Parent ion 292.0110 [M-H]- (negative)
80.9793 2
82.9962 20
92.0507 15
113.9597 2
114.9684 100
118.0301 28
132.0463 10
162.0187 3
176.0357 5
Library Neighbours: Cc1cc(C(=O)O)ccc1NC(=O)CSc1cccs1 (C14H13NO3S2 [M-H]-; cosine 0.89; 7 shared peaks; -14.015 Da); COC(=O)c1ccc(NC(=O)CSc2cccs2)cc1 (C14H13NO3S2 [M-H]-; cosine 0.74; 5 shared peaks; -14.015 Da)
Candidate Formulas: C9H8FNO9 (-0.1 ppm), C13H11NO3S2 (+0.8 ppm), C9H7F3N3O3P (+1.9 ppm), C7H8ClF4N3O3 (-2.6 ppm), C13H6ClF2N3O (+5.2 ppm); 53 CHNOPSFCl formulas within 10 ppm
Formula: C13H11NO3S2
Precursor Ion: C13H10NO3S2-
Smiles: O=C(CSc1cccs1)Nc1ccc(C(=O)O)cc1
Name: 4-[2-(thiophen-2-ylsulfanyl)acetamido]benzoic acid
Instrument: Bruker timsTOF Pro 2
Collision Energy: 40 eV
Ccs: 166.8
